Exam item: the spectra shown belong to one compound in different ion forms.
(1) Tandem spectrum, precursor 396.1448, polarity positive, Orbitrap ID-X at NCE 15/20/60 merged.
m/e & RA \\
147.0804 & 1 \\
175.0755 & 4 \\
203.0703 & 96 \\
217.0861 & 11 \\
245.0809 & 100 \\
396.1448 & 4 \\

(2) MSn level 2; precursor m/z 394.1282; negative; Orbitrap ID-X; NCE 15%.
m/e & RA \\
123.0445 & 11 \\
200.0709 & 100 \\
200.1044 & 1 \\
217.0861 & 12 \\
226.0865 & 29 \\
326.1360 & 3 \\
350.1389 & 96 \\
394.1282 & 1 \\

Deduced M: 395.1375 from 396.1448 as [M+H]+, 395.1355 from 394.1282 as [M-H]-.
- Which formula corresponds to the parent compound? C22H21NO6
- Fragment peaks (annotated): from the [M-H]- precursor, 350.1389 C21H20NO4-, 226.0865 C14H12NO2-, 217.0861 C13H13O3-, 200.0709 C12H10NO2-
- Annotated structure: COc1ccc2c(C)c(CCC(=O)NC(C(=O)O)c3ccccc3)c(=O)oc2c1
- What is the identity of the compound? 2-[3-(7-METHOXY-4-METHYL-2-OXO-2H-CHROMEN-3-YL)PROPANAMIDO]-2-PHENYLACETIC ACID
